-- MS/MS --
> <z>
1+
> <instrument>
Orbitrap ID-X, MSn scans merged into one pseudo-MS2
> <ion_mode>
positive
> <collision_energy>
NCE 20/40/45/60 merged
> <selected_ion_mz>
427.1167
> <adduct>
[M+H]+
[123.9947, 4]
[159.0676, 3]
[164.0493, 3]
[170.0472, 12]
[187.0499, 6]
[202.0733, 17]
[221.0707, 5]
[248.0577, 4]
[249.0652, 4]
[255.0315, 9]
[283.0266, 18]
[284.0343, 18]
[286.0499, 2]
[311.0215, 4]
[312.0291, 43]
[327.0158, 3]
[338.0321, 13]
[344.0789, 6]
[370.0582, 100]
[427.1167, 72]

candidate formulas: C21H19ClN4O4 (-0.1 ppm), C17H24ClFO9 (+0.3 ppm), C20H19FN6S2 (-0.6 ppm), C18H22N2O8S (-0.6 ppm), C14H24ClF4N2O4P (-1.0 ppm); 137 CHNOPSFCl formulas within 5 ppm
formula: C21H19ClN4O4
fragments: 370.0582 C18H13ClN3O4+, 344.0789 C17H15ClN3O3+, 338.0321 C17H9ClN3O3+, 283.0266 C15H8ClN2O2+, 187.0499 C10H7N2O2+
name: Lenvatinib
smiles: COc1cc2nccc(Oc3ccc(NC(=O)NC4CC4)c(Cl)c3)c2cc1C(N)=O
